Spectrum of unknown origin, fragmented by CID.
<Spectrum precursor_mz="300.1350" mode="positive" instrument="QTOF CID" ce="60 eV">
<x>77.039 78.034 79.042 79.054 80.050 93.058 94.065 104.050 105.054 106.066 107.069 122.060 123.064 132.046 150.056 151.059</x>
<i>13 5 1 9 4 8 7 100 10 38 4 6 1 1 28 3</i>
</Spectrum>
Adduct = [M+H]+
Formula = C16H17N3O3
Smiles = CCc1ccnc(C(=O)NC(Cc2ccncc2)C(=O)O)c1
Name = 2-[(4-ethylpyridin-2-yl)formamido]-3-(pyridin-4-yl)propanoic acid
